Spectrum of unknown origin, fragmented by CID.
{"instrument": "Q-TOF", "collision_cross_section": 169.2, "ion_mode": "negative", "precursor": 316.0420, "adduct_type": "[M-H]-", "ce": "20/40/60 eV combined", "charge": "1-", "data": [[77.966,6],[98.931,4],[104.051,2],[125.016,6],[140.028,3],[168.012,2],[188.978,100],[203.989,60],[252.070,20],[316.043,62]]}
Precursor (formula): C13H15ClNO4S-. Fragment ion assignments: 252.070 C12H14NO3S-, 203.989 C7H7ClNO2S-, 188.978 C7H6ClO2S-, 125.016 C7H6Cl-, 77.966 NO2S-. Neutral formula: C13H16ClNO4S. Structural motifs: carboxylic acid, sulfonamide, benzene ring, aryl chloride. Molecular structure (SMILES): C=C(C)CC(NS(=O)(=O)c1ccc(C)cc1Cl)C(=O)O.
